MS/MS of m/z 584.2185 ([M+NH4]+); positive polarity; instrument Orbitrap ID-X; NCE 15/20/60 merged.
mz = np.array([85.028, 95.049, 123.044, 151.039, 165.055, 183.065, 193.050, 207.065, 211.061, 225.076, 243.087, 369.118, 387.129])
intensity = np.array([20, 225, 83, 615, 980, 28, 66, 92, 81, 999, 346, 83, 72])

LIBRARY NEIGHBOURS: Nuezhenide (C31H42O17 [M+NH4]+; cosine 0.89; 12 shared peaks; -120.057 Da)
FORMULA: C23H34O16
FRAGMENTS: 243.087 C11H15O6+; 225.076 C11H13O5+; 165.055 C9H9O3+; 151.039 C8H7O3+; 95.049 C6H7O+
CLASS: Prenol lipids / Terpene glycosides
NP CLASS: Terpenoids / Monoterpenoids
SMILES: C(O)C1OC(OC2OC=C(C(=O)OC)C(CC(=O)OC3OC(CO)C(O)C(O)C3O)C2=CC)C(O)C(O)C1O
NAME: Methyl glucooleoside
MAIN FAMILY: Oleaceae
